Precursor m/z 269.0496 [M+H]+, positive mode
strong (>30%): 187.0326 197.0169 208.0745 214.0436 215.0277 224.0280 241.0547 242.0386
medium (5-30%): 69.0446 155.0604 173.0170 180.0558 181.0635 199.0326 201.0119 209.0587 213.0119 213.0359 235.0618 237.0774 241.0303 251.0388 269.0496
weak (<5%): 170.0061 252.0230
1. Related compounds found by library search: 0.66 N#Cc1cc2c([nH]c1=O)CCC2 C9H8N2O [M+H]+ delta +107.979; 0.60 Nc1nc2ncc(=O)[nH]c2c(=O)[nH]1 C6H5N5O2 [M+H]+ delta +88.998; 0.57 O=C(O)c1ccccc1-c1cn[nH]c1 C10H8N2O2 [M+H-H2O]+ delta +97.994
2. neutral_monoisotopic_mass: 268.0419
3. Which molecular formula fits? C13H8N4OS
4. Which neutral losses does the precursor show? H2O (water) to 251.0388; CO (carbon monoxide) to 241.0547; CH3NO (formamide (or NH3 + CO)) to 224.0280
5. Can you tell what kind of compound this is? Benzothiazoles
6. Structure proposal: O=C1Nc2ccc3ncsc3c2C1=Cc1cnc[nH]1
7. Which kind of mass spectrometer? Orbitrap ID-X
8. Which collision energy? NCE 60
